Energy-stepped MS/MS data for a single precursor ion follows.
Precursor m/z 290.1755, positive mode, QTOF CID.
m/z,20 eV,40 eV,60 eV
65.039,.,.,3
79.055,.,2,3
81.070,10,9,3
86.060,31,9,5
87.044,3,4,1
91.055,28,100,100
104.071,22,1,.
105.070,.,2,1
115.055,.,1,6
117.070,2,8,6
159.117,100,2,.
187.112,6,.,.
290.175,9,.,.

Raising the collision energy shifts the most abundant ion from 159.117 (C12H15+) to 91.055 (C7H7+).
Selected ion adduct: [M+H]+
State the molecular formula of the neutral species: C17H23NO3
Structure, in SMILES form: O=C(O)CCCNC(=O)C1CCC(c2ccccc2)CC1
